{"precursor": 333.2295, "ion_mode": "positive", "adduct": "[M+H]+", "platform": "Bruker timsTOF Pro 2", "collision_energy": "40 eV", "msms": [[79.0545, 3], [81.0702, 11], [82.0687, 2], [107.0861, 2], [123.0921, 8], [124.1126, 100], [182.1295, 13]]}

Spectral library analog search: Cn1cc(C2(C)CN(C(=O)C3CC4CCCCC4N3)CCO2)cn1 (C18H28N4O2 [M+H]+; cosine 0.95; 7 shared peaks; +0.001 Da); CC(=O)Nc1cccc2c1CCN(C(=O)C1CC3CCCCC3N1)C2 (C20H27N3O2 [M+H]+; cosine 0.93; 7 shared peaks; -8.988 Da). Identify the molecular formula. C18H28N4O2. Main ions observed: 182.1295 C9H16N3O+, 124.1126 C8H14N+, 81.0702 C6H9+. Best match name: 2-{3-[(5-methyl-1,2,4-oxadiazol-3-yl)methyl]piperidine-1-carbonyl}-octahydro-1H-indole. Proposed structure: Cc1nc(CC2CCCN(C(=O)C3CC4CCCCC4N3)C2)no1.
